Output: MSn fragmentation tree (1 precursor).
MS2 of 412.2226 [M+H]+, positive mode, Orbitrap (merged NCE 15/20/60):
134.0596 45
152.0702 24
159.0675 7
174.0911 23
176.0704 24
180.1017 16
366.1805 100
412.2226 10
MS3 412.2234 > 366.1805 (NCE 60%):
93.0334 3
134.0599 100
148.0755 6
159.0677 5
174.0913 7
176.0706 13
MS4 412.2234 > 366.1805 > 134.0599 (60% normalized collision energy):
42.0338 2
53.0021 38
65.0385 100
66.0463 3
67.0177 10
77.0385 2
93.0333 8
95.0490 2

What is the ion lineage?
C23H30N3O4+ -(C2H6O)-> C21H24N3O3+ -(C13H16N2O2)-> C8H8NO+
{"formula": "C23H29N3O4", "class": "Organoheterocyclic compounds > Indoles and derivatives", "smiles": "CCOC(=O)c1c(C)[nH]c(CCC(=O)NCCc2c[nH]c3ccc(OC)cc23)c1C", "name": "ETHYL 5-(2-{[2-(5-METHOXY-1H-INDOL-3-YL)ETHYL]CARBAMOYL}ETHYL)-2,4-DIMETHYL-1H-PYRROLE-3-CARBOXYLATE"}
